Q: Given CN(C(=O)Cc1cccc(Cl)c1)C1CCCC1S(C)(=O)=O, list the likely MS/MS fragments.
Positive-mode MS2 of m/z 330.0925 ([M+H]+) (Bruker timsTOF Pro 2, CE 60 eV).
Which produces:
strong (>30%): 98.0964 125.0154
medium (5-30%): 67.0541 70.0649 89.0385 98.9996 178.0897
weak (<5%): 81.0005 83.0728 96.0807
CCS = 171.4
